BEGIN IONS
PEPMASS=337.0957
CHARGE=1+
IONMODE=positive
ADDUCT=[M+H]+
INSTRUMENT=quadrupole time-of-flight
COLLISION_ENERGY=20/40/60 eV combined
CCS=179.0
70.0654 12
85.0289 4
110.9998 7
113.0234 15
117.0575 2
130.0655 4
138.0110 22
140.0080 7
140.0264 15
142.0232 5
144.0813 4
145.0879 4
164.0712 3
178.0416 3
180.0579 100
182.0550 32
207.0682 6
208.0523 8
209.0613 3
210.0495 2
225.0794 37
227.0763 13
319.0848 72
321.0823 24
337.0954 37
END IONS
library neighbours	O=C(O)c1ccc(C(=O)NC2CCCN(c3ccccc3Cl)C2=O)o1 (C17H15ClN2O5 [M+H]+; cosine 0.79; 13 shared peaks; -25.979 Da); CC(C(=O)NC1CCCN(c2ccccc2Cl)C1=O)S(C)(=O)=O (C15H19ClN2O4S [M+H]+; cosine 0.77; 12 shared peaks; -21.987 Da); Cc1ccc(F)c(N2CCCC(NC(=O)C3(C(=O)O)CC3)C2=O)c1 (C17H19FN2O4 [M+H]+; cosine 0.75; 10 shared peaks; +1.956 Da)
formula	C16H17ClN2O4
fragments	319.0848 C16H16ClN2O3+; 225.0794 C11H14ClN2O+; 180.0579 C10H11ClN+
smiles	O=C(O)C1CC1C(=O)NC1CCCN(c2ccccc2Cl)C1=O
